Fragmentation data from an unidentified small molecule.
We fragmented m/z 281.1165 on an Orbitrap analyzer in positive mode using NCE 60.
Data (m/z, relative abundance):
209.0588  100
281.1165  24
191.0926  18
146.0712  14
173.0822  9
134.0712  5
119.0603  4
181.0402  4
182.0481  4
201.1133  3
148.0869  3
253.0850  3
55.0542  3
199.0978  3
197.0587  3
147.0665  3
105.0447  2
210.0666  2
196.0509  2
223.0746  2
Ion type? [M+H]+
Exact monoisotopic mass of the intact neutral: 280.1091
Which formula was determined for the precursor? C13H18ClN4O+
Which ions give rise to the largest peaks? 209.0588 C9H10ClN4+; 173.0822 C9H9N4+; 146.0712 C8H8N3+
m/z 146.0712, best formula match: C8H8N3+
How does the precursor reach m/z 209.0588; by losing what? C4H8O
Proposed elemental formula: C13H17ClN4O
Rings/DBs: 7
Annotated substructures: alcohol, aniline nitrogen, pyridine, piperidine, pyrazole, aryl chloride
Best-matching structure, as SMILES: Cc1nn(C)c2nc(N3CCC(O)CC3)cc(Cl)c12
